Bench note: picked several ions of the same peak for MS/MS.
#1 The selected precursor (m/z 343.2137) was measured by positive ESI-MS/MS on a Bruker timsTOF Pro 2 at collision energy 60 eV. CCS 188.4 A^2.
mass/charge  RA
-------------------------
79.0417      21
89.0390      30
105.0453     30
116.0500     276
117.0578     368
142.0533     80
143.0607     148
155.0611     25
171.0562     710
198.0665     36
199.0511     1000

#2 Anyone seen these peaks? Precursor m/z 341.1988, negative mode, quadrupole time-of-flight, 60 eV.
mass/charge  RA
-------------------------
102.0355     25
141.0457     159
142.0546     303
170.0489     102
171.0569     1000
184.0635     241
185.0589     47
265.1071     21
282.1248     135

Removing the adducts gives 342.2064 from 343.2137 as [M+H]+, 342.2061 from 341.1988 as [M-H]-.
Formula	C19H26N4O2
Fragments	from the [M+H]+ precursor, 199.0511 C11H7N2O2+, 198.0665 C11H8N3O+, 171.0562 C10H7N2O+, 143.0607 C9H7N2+, 142.0533 C9H6N2+
Smiles	CCC(CC)(CNC(=O)c1ccc(-c2ccncc2)[nH]c1=O)N(C)C
Name	N-[2-(dimethylamino)-2-ethylbutyl]-6-oxo-1,6-dihydro-[2,4'-bipyridine]-5-carboxamide
